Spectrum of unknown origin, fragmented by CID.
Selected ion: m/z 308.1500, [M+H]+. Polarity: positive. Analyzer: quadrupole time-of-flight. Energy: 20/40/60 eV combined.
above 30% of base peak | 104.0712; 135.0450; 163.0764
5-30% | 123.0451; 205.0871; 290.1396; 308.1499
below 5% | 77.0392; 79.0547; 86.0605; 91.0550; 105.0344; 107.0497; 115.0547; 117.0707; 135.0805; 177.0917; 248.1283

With [M+H]+ as the ion type, we get M = 308.1500 - 1.0073 = 307.1427.
Q: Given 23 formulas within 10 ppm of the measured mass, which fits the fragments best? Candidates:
C9H21N7O3S +0.2 ppm, 84%
C16H21NO5 +2.4 ppm, 100%
C14H18FN5O2 -5.6 ppm, 100%
C15H22N3O2P -7.3 ppm, 92%
C7H20F3N7OS +8.2 ppm, 87%
Equal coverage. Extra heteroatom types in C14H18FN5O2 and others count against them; C16H21NO5 stands (+2.4 ppm, RDBE 7).
Product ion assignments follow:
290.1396 C16H20NO4+, loss of water (H2O)
205.0871 C12H13O3+, loss of C4H9NO2
163.0764 C10H11O2+, loss of C6H11NO3
135.0450 C8H7O2+, loss of C8H15NO3
104.0712 C4H10NO2+, loss of C12H12O3
Which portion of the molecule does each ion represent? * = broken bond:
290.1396 *C(=O)CCN(C)C(=O)CCc1ccc2c(c1)OCCCO2
205.0871 *C(=O)CCc1ccc2c(c1)OCCCO2
163.0764 *Cc1ccc2c(c1)OCCCO2
104.0712 *N(C)CCC(=O)O
The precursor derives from 3-[3-(3,4-dihydro-2H-1,5-benzodioxepin-7-yl)-N-methylpropanamido]propanoic acid (C16H21NO5), SMILES CN(CCC(=O)O)C(=O)CCc1ccc2c(c1)OCCCO2.
